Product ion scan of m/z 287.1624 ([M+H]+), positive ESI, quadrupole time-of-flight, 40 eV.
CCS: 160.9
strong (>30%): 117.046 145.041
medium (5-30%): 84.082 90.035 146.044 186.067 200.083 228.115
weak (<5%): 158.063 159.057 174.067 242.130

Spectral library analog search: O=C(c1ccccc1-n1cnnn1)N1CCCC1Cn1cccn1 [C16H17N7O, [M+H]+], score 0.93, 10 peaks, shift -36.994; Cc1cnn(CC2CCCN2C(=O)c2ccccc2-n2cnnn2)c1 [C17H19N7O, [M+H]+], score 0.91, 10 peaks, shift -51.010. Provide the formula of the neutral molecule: C14H18N6O. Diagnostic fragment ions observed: 84.082 = tetrahydropyridinium (piperidine type). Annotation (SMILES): c1nnnn1-c1ccccc1C(=O)N1CCCC(NC)C1. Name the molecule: N-methyl-1-[2-(1H-1,2,3,4-tetrazol-1-yl)benzoyl]piperidin-3-amine.
